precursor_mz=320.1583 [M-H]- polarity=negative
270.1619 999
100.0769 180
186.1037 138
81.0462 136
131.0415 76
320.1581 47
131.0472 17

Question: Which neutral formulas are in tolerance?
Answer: C17H21F2N3O (+1.0 ppm), C14H28ClN3OS (+4.4 ppm), C7H22F3N9S (-4.7 ppm), C10H18F3N9 (+5.8 ppm), C15H29ClNO2P (+9.8 ppm); 26 CHNOPSFCl formulas within 10 ppm
Question: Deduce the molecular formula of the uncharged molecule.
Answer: C17H21F2N3O
Question: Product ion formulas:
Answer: 270.1619 C16H20N3O-, 186.1037 C11H12N3-, 131.0415 C5H5F2N2-, 100.0769 C5H10NO-, 81.0462 C4H5N2-
Question: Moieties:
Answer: amide, benzene ring, imidazole
Question: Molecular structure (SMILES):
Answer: CCCCC(=O)NC(Cc1nccn1C(F)F)c1ccccc1
Question: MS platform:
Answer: Bruker timsTOF Pro 2
Question: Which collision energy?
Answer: 20 eV
Question: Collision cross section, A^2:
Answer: 175.5
